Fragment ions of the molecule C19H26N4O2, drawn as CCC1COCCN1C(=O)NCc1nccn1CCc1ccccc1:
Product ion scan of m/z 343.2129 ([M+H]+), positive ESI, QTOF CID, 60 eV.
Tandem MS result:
- 77.0387|17
- 79.0543|20
- 81.0449|6
- 103.0548|18
- 105.0704|100
- 169.0770|6
- 170.0838|4
- 185.1077|8
CCS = 179.3
